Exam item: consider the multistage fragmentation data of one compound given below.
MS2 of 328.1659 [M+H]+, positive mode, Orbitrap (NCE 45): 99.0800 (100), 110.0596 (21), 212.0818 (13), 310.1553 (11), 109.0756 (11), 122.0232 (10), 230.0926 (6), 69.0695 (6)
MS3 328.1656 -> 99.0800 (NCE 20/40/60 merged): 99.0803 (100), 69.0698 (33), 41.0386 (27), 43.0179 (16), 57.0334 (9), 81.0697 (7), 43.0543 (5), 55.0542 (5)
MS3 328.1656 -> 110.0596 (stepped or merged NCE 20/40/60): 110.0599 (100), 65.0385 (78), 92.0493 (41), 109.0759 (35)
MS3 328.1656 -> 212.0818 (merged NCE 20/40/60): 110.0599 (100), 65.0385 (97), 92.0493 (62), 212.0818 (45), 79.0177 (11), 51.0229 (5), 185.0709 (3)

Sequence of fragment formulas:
C18H22N3O3+ -(C12H11N3O2)-> C6H11O+
C18H22N3O3+ -(C12H14N2O2)-> C6H8NO+
C18H22N3O3+ -(C6H12O2)-> C12H10N3O+
{"formula": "C18H21N3O3", "smiles": "c1(C(=O)Nc2cccc(C)n2)ccc(OCC2CCOCC2)nc1"}
